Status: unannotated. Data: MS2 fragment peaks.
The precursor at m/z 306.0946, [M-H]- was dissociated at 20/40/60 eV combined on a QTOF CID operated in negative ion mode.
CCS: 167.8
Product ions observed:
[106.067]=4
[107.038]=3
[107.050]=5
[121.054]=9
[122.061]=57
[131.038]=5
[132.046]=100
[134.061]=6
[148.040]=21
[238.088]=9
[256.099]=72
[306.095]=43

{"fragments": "256.099 C15H14NO3-; 132.046 C8H6NO-; 122.061 C7H8NO-", "formula": "C16H15F2NO3", "rdbe": "9", "smiles": "Cc1cccc(OC(F)F)c1NC(=O)C1CC1c1ccco1"}
